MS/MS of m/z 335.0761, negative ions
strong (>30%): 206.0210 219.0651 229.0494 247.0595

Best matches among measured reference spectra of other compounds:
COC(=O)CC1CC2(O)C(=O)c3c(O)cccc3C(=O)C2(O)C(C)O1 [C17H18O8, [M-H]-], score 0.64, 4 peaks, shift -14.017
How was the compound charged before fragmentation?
[M-H]-
From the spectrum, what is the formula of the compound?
C16H16O8
What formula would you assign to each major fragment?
247.0595 C13H11O5-; 229.0494 C13H9O4-; 206.0210 C10H6O5-
m/z 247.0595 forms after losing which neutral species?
C3H4O3
How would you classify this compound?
Organoheterocyclic compounds > Naphthopyrans > Naphthopyranones
Enter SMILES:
CC1OC(CC(=O)O)CC2(O)C(=O)c3cccc(O)c3C(=O)C12O
Name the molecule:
Nanaomycin F
Instrument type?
Orbitrap ID-X
Which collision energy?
NCE 15%
